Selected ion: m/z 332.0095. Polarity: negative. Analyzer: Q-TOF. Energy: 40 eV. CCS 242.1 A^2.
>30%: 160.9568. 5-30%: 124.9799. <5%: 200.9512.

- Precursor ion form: [M-H]-
- From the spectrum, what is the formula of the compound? C13H13Cl2NO5
- Interpreted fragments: 200.9512 C8H3Cl2O2-, 160.9568 C6H3Cl2O-, 124.9799 C6H2ClO-
- Which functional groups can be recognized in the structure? carboxylic acid, amide, benzene ring, morpholine, aryl chloride
- Canonical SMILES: O(CC(=O)N1CCOCC1C(=O)O)c1cc(Cl)ccc1Cl
- Which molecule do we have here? 4-[2-(2,5-dichlorophenoxy)acetyl]morpholine-3-carboxylic acid
